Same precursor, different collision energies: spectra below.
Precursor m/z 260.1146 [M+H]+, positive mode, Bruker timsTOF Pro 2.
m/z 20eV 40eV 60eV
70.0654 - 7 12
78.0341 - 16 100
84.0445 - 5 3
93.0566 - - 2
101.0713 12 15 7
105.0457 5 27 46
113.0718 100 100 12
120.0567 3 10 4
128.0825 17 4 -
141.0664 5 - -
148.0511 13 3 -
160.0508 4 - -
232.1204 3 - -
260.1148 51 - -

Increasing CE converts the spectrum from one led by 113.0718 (C5H9N2O+) to one led by 78.0341 (C5H4N+).
fragments	148.0511 C7H6N3O+, 120.0567 C6H6N3+, 113.0718 C5H9N2O+, 101.0713 C4H9N2O+, 78.0341 C5H4N+, 70.0654 C4H8N+
formula	C12H13N5O2
smiles	O=C1NCCCN1Cc1nc(-c2ccccn2)no1
name	1-{[3-(pyridin-2-yl)-1,2,4-oxadiazol-5-yl]methyl}-1,3-diazinan-2-one
